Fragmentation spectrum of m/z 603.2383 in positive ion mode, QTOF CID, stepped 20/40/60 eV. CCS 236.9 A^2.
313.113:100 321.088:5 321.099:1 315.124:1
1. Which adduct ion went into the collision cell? [2M+Na]+
2. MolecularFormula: C13H17F3N2O2
